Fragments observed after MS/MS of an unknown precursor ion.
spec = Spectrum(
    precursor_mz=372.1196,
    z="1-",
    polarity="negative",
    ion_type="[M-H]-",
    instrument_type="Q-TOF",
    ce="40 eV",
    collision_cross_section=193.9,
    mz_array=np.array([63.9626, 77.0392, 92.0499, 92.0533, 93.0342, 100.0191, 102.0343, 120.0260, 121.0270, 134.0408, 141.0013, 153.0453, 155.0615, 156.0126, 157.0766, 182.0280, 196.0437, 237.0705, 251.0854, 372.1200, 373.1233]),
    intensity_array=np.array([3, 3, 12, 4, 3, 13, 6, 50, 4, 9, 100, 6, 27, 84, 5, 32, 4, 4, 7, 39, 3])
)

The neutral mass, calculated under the [M-H]- assumption, is 372.1196 + 1.0073 = 373.1269 Da.
Formula: C19H20FN3O2S, +2.3 ppm, RDBE 11 (one of 105 candidates at 10 ppm).
Fragments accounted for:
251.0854 C12H15N2O2S-, loss of C7H4FN
182.0280 C8H8NO2S-, loss of C11H11FN2
156.0126 C6H6NO2S-, loss of C13H13FN2
155.0615 C10H7N2-, loss of C9H12FNO2S
141.0013 C6H5O2S-, loss of C13H14FN3
134.0408 C8H5FN-, loss of C11H14N2O2S
120.0260 C7H3FN-, loss of C12H16N2O2S
100.0191 C7H2N-, loss of C12H17FN2O2S
92.0499 C6H6N-, loss of C13H13FN2O2S
In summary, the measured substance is N#Cc1ccc(CN2CCC(NS(=O)(=O)c3ccccc3)CC2)c(F)c1, of composition C19H20FN3O2S.
